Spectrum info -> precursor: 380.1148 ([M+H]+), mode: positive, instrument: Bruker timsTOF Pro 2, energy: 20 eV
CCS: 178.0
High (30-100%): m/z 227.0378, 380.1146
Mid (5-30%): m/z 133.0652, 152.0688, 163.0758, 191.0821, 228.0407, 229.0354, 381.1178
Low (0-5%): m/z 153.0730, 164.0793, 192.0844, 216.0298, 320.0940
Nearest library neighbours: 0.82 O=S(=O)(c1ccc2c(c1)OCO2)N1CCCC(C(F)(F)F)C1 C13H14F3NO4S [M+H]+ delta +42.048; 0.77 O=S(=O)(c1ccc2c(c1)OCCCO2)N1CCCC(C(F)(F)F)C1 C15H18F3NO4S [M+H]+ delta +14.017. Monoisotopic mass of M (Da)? 379.1065. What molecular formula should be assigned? C16H20F3NO4S. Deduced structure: COC(=O)CCc1ccc(S(=O)(=O)N2CCCC(C(F)(F)F)C2)cc1.
